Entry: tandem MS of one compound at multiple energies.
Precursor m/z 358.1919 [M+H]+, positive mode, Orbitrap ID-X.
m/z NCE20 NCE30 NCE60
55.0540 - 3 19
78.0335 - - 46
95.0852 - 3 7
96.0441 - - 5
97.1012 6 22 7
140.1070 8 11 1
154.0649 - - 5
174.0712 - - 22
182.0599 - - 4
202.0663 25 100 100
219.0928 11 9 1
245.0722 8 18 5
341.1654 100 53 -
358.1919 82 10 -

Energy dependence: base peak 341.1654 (C20H22FN2O2+) at low CE -> 202.0663 (C12H9FNO+) at high CE.
Top-ranked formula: C20H24FN3O2
Proposed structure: CC1(N)CCCCC1C(=O)NCc1ccc(Oc2cccnc2)c(F)c1
